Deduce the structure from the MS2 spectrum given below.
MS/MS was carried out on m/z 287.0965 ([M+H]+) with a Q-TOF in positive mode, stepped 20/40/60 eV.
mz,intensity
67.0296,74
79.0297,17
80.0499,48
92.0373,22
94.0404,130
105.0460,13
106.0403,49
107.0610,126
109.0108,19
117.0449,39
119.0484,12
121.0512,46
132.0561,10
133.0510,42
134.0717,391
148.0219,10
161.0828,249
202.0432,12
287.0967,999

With [M+H]+ as the ion type, we get M = 287.0965 - 1.0073 = 286.0892.
Within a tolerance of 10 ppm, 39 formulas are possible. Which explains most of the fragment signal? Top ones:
C14H14N4OS +1.4 ppm, 100%
C11H15FN4O2S -2.6 ppm, 99%
C13H16ClFN2O2 +2.8 ppm, 99%
C11H12F2N4O3 +5.2 ppm, 100%
C10H14N4O6 -7.4 ppm, 99%
Fragment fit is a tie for C14H14N4OS and C11H12F2N4O3. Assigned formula C14H14N4OS (+1.4 ppm, RDBE 10).
Working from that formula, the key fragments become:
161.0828 C8H9N4+, loss of C6H6OS
134.0717 C7H8N3+, loss of C7H7NOS
106.0403 C5H4N3+, loss of C9H11NOS
94.0404 C4H4N3+, loss of C10H11NOS
80.0499 C5H6N+, loss of C9H9N3OS
Fragmentation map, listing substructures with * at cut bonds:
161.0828 *C(C)CN(*)c1cc(C#N)ncn1
106.0403 *c1cc(C#N)ncn1
So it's CC1CN(c2cc(C#N)ncn2)CC(c2ccsc2)O1, which fits C14H14N4OS.
